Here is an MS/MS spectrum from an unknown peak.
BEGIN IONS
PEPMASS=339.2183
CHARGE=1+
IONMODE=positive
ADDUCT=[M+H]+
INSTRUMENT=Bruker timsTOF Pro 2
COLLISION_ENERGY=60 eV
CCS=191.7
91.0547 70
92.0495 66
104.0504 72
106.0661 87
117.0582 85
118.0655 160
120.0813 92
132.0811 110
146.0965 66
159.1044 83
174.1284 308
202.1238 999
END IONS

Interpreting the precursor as [M+H]+ gives M = 339.2183 - 1.0073, i.e. 338.2110 Da.
Accurate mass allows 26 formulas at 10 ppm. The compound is C20H26N4O (+1.1 ppm, 10 rings plus double bonds).
The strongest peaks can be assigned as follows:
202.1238 C13H16NO+, loss of C7H11N3
174.1284 C12H16N+, loss of C8H11N3O
132.0811 C9H10N+, loss of C11H17N3O
120.0813 C8H10N+, loss of C12H17N3O
118.0655 C8H8N+, loss of C12H19N3O
117.0582 C8H7N+, loss of C12H20N3O
106.0661 C7H8N+, loss of C13H19N3O
Portions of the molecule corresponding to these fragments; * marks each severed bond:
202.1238 *C(=O)c1ccc(N2CCCCCC2)cc1
174.1284 *c1ccc(N2CCCCCC2)cc1
Our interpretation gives 4-(azepan-1-yl)-N-(3-cyclopropyl-4-methyl-1H-pyrazol-5-yl)benzamide (C20H26N4O): Cc1c(C2CC2)n[nH]c1NC(=O)c1ccc(N2CCCCCC2)cc1
